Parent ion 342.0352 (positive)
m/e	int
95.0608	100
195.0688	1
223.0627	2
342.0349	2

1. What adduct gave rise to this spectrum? [M+H]+
2. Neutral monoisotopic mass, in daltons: 341.0276
3. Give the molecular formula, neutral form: C15H12BrN5
4. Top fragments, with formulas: 95.0608 C5H7N2+
5. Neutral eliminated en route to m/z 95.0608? C10H6BrN3
6. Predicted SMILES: Cn1cc(CNc2c(C#N)cnc3c(Br)cccc23)cn1
7. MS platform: Bruker timsTOF Pro 2
8. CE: stepped 20/40/60 eV
9. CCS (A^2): 173.4
